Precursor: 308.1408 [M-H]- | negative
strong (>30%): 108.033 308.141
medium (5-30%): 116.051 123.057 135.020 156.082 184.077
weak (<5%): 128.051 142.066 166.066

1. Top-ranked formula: C18H19N3O2
2. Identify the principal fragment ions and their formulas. 184.077 C12H10NO-; 135.020 C6H3N2O2-; 123.057 C6H7N2O-; 116.051 C8H6N-; 108.033 C5H4N2O-
3. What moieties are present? amide; benzene ring; pyridine; indole
4. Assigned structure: Cn1cc(NC(=O)CCCc2c[nH]c3ccccc23)ccc1=O
5. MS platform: Bruker timsTOF Pro 2
6. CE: 20/40/60 eV combined
7. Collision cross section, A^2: 170.7
